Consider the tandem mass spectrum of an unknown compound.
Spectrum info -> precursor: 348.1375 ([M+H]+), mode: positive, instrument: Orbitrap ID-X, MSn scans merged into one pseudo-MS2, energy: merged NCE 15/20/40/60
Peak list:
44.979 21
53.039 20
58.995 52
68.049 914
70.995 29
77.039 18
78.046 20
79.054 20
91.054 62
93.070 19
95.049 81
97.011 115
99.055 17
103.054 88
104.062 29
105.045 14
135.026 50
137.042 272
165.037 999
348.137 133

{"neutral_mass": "347.1304", "precursor_ion": "C17H22N3O3S+", "fragments": "165.037 C9H9OS+; 137.042 C8H9S+; 135.026 C8H7S+; 97.011 C5H5S+; 68.049 C4H6N+", "formula": "C17H21N3O3S", "rdbe": "9", "groups": "amide, alcohol, pyrrolidine, thiophene", "smiles": "CCc1nnc(C2CC(O)CN2C(=O)c2csc3c2CCCC3)o1"}
